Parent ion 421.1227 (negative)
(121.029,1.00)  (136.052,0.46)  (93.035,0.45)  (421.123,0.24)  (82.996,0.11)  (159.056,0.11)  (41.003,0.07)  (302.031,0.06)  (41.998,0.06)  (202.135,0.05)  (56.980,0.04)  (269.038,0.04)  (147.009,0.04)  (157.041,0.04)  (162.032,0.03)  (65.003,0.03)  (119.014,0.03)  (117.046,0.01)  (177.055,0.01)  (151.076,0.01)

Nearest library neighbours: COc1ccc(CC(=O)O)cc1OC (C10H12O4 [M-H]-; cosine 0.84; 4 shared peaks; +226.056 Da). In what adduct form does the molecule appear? [M-H]-. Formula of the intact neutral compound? C23H22N2O4S. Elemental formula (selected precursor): C23H21N2O4S-. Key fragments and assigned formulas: 269.038 C14H9N2O2S-, 159.056 C9H7N2O-, 136.052 C8H8O2-, 121.029 C7H5O2-, 93.035 C6H5O-, 82.996 C4H3S-, 41.998 CNO-, 41.003 C2HO-. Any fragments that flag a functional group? 41.998 = cyanate. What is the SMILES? c1(CC(=O)Nc2ccc3c(c2)N(C(=O)c2cccs2)CC3)ccc(OC)c(OC)c1. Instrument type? Orbitrap ID-X, MSn scans merged into one pseudo-MS2. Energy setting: merged NCE 20/30/40/60.
